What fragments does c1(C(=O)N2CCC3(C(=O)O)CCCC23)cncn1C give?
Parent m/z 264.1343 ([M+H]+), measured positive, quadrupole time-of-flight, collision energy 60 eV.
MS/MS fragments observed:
mz=77.0391; rel_int=100; id=C6H5+ | mz=79.0548; rel_int=20; id=C6H7+ | mz=81.0450; rel_int=23; id=C4H5N2+ | mz=82.0531; rel_int=15; id=C4H6N2+ | mz=83.0606; rel_int=27; id=C4H7N2+ |
mz=91.0545; rel_int=69; id=C7H7+ | mz=93.0704; rel_int=38; id=C7H9+ | mz=109.0400; rel_int=19; id=C5H5N2O+
Collision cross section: 161.0
